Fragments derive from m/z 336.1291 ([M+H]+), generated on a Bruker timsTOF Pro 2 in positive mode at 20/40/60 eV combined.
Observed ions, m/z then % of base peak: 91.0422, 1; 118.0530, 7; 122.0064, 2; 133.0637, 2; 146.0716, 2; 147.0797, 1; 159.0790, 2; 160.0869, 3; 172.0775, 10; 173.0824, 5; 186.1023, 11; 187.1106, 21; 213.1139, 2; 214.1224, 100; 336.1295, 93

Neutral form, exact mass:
335.1205
Precursor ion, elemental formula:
C18H18N5S+
Which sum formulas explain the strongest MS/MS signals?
214.1224 C12H14N4+; 187.1106 C11H13N3+; 186.1023 C11H12N3+
Composition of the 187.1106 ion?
C11H13N3+
How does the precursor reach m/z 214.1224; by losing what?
C6H4NS
Formula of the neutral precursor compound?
C18H17N5S
From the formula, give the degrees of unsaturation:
13
What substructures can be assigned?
aniline nitrogen; nitrile; benzene ring; thiophene
Report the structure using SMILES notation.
N#Cc1csc(CNc2ccc(-c3nnc4n3CCCC4)cc2)c1
What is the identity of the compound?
5-{[(4-{5H,6H,7H,8H-[1,2,4]triazolo[4,3-a]pyridin-3-yl}phenyl)amino]methyl}thiophene-3-carbonitrile
